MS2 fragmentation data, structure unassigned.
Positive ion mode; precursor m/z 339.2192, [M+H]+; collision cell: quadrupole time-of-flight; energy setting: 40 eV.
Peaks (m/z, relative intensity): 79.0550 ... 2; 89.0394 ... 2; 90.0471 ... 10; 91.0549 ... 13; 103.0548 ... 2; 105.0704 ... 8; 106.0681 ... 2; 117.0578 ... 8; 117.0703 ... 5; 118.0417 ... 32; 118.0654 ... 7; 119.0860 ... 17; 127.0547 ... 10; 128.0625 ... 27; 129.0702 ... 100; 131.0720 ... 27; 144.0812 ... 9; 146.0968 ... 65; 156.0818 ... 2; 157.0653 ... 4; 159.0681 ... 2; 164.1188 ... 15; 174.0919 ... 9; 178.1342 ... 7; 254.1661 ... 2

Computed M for [M+H]+: 339.2192 - 1.0073 = 338.2119
Mass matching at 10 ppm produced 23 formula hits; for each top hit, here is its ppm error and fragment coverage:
C17H27FN4O2 +0.4 ppm, 88%
C18H31N2O2P -1.2 ppm, 82%
C20H26N4O +3.7 ppm, 92%
C17H30N4OS -6.2 ppm, 88%
Formula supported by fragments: C20H26N4O, +3.7 ppm, RDBE 10.
Identify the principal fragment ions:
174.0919 C11H12NO+, loss of C9H15N3
164.1188 C9H14N3+, loss of C11H13NO
146.0968 C10H12N+, loss of C10H15N3O
144.0812 C10H10N+, loss of C10H17N3O
131.0720 C9H9N+, loss of C11H18N3O
91.0549 C7H7+, loss of C13H20N4O; benzyl/tropylium
90.0471 C7H6+, loss of C13H21N4O
The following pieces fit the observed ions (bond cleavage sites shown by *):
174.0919 *Cc1ccc(C(=O)NC2CC2)cc1
164.1188 *N(C)c1nc(CC)cc(CC)n1
91.0549 *Cc1ccc(*)cc1
90.0471 *Cc1ccc(*)cc1
The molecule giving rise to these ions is c1cc(CN(C)c2nc(CC)cc(CC)n2)ccc1C(=O)NC1CC1 (C20H26N4O).
